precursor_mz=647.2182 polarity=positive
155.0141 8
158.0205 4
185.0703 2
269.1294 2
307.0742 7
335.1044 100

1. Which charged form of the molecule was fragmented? [2M+Na]+
2. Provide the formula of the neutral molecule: C14H20N2O4S
3. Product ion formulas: 158.0205 C7H5NNaO2+, 155.0141 C5H8NaO2S+
4. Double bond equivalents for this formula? 6
5. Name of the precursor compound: 2-ethoxy-6-methyl-N-(3-methyl-1,1-dioxo-1lambda6-thiolan-3-yl)pyridine-3-carboxamide
6. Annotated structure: CCOc1nc(C)ccc1C(=O)NC1(C)CCS(=O)(=O)C1
7. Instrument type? Bruker timsTOF Pro 2
8. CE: 60 eV
9. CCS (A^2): 253.4
